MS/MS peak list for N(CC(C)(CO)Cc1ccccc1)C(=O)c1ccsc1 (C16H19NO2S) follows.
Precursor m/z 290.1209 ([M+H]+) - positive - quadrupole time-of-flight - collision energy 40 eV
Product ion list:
abundant: 110.991 [C5H3OS+]. less abundant: 82.996 [C4H3S+] 91.055 [C7H7+] 117.071 [C9H9+] 145.102 [C11H13+]. low abundance: 105.071 [C8H9+] 130.078 [C10H10+].
Collision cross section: 163.1
